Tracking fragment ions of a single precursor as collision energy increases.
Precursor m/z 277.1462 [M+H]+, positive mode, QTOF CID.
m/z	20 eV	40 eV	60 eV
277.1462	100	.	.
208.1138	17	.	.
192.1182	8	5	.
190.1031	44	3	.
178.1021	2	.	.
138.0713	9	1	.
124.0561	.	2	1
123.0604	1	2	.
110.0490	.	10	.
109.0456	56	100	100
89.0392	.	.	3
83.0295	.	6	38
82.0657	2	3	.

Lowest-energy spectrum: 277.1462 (C14H18FN4O+) on top. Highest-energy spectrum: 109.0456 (C7H6F+) on top.
Fragments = 208.1138 C12H15FNO+; 190.1031 C12H13FN+; 109.0456 C7H6F+
Formula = C14H17FN4O
Name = 1-[(3-fluorophenyl)methyl]-3-[(1H-1,2,3-triazol-1-yl)methyl]pyrrolidin-3-ol
Smiles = OC1(Cn2ccnn2)CCN(Cc2cccc(F)c2)C1
